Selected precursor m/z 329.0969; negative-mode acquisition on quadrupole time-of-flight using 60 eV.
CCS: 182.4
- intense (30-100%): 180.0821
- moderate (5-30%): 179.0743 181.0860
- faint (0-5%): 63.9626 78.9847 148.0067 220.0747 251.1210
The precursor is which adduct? [M-H]-. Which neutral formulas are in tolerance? C17H18N2O3S (+1.1 ppm), C13H21ClF2O5 (-1.2 ppm), C20H14F4 (+3.1 ppm), C14H20Cl2N4O (+8.4 ppm); 74 CHNOPSFCl formulas within 10 ppm. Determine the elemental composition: C17H18N2O3S. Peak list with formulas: 180.0821 C13H10N-, 63.9626 O2S-. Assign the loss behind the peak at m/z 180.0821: C4H7NO3S. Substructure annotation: amide; sulfonamide; benzene ring. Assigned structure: CN(CC(=O)Nc1ccc2c(c1)Cc1ccccc1-2)S(C)(=O)=O. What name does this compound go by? N-(9H-fluoren-2-yl)-2-(N-methylmethanesulfonamido)acetamide.
